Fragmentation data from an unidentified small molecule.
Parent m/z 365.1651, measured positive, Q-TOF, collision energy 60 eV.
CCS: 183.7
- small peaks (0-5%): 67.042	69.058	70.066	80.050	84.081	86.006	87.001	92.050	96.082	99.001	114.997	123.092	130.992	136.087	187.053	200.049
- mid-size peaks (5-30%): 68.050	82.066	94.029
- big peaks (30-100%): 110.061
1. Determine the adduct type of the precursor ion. [M+H]+
2. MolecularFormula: C17H24N4O3S
3. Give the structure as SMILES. Cc1ccc(OC2CCN(S(=O)(=O)c3cn(CC(C)C)cn3)C2)cn1
